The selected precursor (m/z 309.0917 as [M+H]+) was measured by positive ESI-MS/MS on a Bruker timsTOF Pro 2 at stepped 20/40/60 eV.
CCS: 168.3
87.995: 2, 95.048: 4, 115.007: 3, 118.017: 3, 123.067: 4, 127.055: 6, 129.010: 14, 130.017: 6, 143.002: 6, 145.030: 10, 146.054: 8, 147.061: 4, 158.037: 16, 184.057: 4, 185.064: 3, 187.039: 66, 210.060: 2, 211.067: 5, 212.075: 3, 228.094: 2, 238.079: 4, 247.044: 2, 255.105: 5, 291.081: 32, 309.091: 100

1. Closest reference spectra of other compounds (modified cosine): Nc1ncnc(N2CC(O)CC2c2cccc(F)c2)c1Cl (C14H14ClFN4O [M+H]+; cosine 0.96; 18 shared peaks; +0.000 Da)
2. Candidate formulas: C14H14ClFN4O (+1.3 ppm), C19H13FO3 (-1.5 ppm), C13H14FN4O2P (+1.9 ppm), C11H15ClF2N4O2 (-2.4 ppm); 65 CHNOPSFCl formulas within 10 ppm
3. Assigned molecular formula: C14H14ClFN4O
4. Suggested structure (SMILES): Nc1ncnc(N2CC(O)CC2c2ccc(F)cc2)c1Cl
